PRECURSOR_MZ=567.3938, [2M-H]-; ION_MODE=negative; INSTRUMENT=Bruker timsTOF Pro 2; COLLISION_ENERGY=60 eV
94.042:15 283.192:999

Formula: C17H24N4
Smiles: CC(C)c1ccc(CN2CCCCC2c2nc[nH]n2)cc1
